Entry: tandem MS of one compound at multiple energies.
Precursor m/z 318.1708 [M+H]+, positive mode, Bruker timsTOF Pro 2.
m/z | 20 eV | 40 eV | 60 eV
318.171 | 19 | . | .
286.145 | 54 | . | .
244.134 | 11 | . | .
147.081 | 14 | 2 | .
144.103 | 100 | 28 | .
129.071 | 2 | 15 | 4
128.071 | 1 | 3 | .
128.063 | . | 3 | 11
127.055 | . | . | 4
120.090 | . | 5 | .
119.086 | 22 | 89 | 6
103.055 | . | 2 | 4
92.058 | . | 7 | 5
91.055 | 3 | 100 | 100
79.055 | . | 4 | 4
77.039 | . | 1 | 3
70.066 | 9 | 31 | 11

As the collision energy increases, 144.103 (C7H14NO2+) gives way to 91.055 (C7H7+) as the dominant ion.
Fragments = 286.145 C17H20NO3+; 244.134 C15H18NO2+; 147.081 C10H11O+; 144.103 C7H14NO2+; 129.071 C10H9+; 128.063 C10H8+; 119.086 C9H11+; 91.055 C7H7+
Formula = C18H23NO4
Smiles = C1(CC(=O)OC)CCCN1C(=O)C1(c2ccccc2)CC(O)C1
Name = methyl 2-{1-[(1s,3s)-3-hydroxy-1-phenylcyclobutanecarbonyl]pyrrolidin-2-yl}acetate
